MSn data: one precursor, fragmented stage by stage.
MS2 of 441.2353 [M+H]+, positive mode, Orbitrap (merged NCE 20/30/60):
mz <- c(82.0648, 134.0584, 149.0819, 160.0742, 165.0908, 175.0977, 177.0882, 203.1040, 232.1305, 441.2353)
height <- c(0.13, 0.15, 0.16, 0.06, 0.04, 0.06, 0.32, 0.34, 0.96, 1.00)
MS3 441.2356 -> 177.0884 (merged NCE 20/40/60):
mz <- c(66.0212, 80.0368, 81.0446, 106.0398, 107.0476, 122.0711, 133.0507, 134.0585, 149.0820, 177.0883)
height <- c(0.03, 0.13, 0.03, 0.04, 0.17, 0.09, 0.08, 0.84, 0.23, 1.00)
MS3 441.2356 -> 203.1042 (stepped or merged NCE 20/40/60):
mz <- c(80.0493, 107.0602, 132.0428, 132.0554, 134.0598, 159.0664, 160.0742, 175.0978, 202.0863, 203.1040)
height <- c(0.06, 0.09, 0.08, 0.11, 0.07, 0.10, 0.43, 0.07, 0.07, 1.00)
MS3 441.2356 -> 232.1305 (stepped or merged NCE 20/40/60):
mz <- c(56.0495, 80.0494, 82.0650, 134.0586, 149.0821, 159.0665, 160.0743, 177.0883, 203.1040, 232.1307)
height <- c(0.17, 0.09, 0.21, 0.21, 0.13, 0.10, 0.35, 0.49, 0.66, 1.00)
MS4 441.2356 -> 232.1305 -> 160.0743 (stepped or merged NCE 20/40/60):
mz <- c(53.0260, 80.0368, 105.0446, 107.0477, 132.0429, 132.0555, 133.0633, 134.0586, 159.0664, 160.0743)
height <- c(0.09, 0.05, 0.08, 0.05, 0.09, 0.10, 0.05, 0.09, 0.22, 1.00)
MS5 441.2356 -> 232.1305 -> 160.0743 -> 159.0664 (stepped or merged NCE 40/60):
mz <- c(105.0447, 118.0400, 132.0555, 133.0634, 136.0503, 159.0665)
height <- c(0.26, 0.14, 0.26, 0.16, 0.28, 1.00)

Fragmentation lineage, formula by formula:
C21H29N8O3+ -(C14H20N2O3)-> C7H9N6+
C21H29N8O3+ -(C12H18N2O3)-> C9H11N6+
C21H29N8O3+ -(C11H15NO3)-> C10H14N7+
Q: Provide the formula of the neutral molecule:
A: C21H28N8O3
Q: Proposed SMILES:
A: COc1ccc(CCNC(=O)CN2CCN(c3ncnc4c3nnn4C)CC2)cc1OC
